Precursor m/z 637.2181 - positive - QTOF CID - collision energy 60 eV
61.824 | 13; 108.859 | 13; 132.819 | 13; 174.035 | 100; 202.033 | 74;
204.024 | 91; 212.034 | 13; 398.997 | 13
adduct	[2M+H]+
formula	C16H18N2O3S
name	methyl 2-{N-methyl-1-[3-(2-methyl-1,3-thiazol-4-yl)phenyl]formamido}propanoate
smiles	COC(=O)C(C)N(C)C(=O)c1cccc(-c2csc(C)n2)c1
